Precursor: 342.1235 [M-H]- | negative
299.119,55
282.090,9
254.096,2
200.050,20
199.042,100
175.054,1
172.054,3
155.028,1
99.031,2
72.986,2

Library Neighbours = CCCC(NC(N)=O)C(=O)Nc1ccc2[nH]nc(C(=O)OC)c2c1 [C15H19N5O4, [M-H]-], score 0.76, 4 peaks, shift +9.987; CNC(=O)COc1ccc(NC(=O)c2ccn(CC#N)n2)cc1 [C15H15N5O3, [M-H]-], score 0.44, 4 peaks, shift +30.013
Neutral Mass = 343.1314
Formula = C13H21N5O4S
Fragments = 299.119 C12H19N4O3S-; 282.090 C12H16N3O3S-; 200.050 C7H10N3O2S-
Smiles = CC(C)C(Sc1n[nH]c(=O)n1CC1CCCO1)C(=O)NC(N)=O
Instrument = Bruker timsTOF Pro 2
Collision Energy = stepped 20/40/60 eV
Ccs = 184.6
